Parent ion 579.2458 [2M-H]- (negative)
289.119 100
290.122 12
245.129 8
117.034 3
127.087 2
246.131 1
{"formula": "C15H18N2O4", "precursor_ion": "C30H35N4O8-", "fragments": "289.119 C15H17N2O4-, 245.129 C14H17N2O2-", "rdbe": "8", "name": "3-[2-(2,2-dimethyl-3-oxopiperazin-1-yl)-2-oxoethyl]benzoic acid", "smiles": "CC1(C)C(=O)NCCN1C(=O)Cc1cccc(C(=O)O)c1", "instrument": "Bruker timsTOF Pro 2", "collision_energy": "40 eV", "ccs": "238.4"}
